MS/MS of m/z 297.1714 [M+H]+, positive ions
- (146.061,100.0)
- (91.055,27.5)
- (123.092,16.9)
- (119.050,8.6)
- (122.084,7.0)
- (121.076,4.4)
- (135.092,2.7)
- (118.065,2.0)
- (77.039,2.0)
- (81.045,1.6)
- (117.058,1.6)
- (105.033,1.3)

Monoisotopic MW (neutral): 296.1637
Possible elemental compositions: C17H20N4O (+1.4 ppm), C16H24O5 (+5.9 ppm), C10H25N4O4P (+9.4 ppm); 20 CHNOPSFCl formulas within 10 ppm
MolecularFormula: C17H20N4O
Parent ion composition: C17H21N4O+
Main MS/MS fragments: 146.061 C9H8NO+; 123.092 C7H11N2+; 122.084 C7H10N2+; 121.076 C7H9N2+; 119.050 C8H7O+; 91.055 C7H7+
Structure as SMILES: COc1ccc(CNCC2CCCn3ccnc32)cc1C#N
Which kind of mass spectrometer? Bruker timsTOF Pro 2
Energy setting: 40 eV
CCS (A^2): 171.3
